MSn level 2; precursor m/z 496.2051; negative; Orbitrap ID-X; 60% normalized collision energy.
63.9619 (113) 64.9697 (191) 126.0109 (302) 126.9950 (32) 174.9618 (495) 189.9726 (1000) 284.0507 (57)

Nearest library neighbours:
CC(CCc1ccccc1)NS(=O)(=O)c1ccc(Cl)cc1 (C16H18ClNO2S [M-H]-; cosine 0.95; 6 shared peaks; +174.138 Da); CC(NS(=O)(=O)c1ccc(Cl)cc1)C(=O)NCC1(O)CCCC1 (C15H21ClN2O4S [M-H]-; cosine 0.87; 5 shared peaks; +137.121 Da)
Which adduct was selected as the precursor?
[M-H]-
Which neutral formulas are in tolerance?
C20H34F6NO4P (-1.2 ppm), C24H36ClN3O4S (+1.8 ppm), C15H32F4N7O5P (-3.0 ppm), C18H28F5N9S (+3.1 ppm), C20H34F3N5O2S2 (+3.6 ppm); 134 CHNOPSFCl formulas within 5 ppm
What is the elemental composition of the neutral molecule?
C24H36ClN3O4S
Which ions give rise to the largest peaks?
189.9726 C6H5ClNO2S-, 174.9618 C6H4ClO2S-, 64.9697 HO2S-, 63.9619 O2S-
Give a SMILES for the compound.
CC(C)C(NC(=O)C1CCC(CNS(=O)(=O)c2ccc(Cl)cc2)CC1)C(=O)N1CCCCC1
